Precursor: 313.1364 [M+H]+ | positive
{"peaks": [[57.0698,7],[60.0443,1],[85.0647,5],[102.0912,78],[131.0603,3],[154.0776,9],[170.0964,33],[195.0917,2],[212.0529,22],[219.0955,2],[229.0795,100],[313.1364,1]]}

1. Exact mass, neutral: 312.1296
2. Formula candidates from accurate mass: C16H22FO3P (+0.2 ppm), C18H20N2OS (-1.6 ppm), C15H18F2N2O3 (+1.8 ppm), C12H23Cl2FN4 (+2.4 ppm), C13H23F2O4P (-3.5 ppm); 18 CHNOPSFCl formulas within 5 ppm
3. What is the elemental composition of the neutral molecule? C18H20N2OS
4. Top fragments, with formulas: 229.0795 C13H13N2S+; 212.0529 C13H10NS+; 170.0964 C12H12N+; 154.0776 C12H10+; 102.0912 C5H12NO+; 85.0647 C5H9O+; 57.0698 C4H9+
5. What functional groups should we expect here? amide, aniline nitrogen, benzene ring
6. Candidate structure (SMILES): CC(C)CC(=O)NC(=S)Nc1ccc2c3c(cccc13)CC2
7. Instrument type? Orbitrap ID-X
8. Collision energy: 30% (normalized)
